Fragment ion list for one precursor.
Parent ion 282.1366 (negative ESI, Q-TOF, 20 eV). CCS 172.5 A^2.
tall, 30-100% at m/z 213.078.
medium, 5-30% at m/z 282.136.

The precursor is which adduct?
[M-H]-
Neutral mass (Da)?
283.1433
Formula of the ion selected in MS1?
C15H16N5O-
Fragment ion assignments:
213.078 C11H9N4O-
Assigned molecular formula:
C15H17N5O
Degrees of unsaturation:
10
Which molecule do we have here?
2-cyano-2,2-dimethyl-N-[2-(3-phenyl-1H-1,2,4-triazol-5-yl)ethyl]acetamide
Compound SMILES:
CC(C)(C#N)C(=O)NCCc1nc(-c2ccccc2)n[nH]1
